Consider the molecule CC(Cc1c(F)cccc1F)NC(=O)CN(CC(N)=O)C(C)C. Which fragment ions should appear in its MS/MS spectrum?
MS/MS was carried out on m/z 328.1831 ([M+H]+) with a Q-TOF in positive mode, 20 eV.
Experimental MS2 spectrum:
abundant (over 30%)	283.162, 129.103
less abundant (5 to 30%)	241.115, 328.183, 286.136, 172.094
low abundance (up to 5%)	184.094, 87.055
Collision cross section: 175.3
